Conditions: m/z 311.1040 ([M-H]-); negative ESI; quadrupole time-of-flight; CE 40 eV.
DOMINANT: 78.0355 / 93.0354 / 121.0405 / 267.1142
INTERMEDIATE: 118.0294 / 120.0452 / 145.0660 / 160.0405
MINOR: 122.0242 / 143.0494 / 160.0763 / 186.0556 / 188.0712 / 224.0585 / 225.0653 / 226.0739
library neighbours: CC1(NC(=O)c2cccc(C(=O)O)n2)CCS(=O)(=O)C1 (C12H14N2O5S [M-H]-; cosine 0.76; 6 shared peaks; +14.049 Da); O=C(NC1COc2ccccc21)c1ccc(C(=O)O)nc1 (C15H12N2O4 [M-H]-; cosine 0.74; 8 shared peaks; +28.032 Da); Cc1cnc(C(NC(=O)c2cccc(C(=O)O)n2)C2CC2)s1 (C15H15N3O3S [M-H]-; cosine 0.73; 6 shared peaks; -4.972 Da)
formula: C17H16N2O4
fragments: 267.1142 C16H15N2O2-, 160.0405 C9H6NO2-, 145.0660 C10H9O-, 121.0405 C6H5N2O-, 120.0452 C7H6NO-, 118.0294 C7H4NO-, 93.0354 C6H5O-, 78.0355 C5H4N-
neutral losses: CO2 (carbon dioxide) to 267.1142
smiles: O=C(NC1CCCOc2ccccc21)c1ccc(C(=O)O)nc1
